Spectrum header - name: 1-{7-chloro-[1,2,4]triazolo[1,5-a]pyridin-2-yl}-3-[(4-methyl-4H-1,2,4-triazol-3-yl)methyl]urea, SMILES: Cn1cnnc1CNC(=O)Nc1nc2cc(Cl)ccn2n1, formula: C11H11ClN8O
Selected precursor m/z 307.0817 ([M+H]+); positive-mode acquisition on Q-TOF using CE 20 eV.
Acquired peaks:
* m/z 307.0828 intensidad 9 "C11H12ClN8O+"
* m/z 195.0074 intensidad 98 "C7H4ClN4O+"
* m/z 169.0280 intensidad 16 "C6H6ClN4+"
* m/z 139.0618 intensidad 8 "C5H7N4O+"
* m/z 113.0829 intensidad 100 "C4H9N4+"
* m/z 84.0563 intensidad 10 "C3H6N3+"
